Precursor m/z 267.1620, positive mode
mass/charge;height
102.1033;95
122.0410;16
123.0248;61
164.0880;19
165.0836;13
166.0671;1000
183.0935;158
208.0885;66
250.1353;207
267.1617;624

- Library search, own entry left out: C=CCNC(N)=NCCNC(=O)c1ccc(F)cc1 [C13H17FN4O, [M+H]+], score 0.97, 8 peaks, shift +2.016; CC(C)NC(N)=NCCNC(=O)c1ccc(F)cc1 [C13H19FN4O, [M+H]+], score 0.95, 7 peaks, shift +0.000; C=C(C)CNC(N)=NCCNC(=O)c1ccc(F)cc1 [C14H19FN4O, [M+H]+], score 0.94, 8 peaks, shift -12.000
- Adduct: [M+H]+
- Neutral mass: 266.1543
- Empirical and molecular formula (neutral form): C13H19FN4O
- What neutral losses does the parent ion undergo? H3N (ammonia) to 250.1353
- Detected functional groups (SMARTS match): amide, guanidine, benzene ring, aryl fluoride
- Proposed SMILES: CCCNC(N)=NCCNC(=O)c1ccc(F)cc1
- MS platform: Bruker timsTOF Pro 2
- Collision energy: 20 eV
- CCS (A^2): 166.1
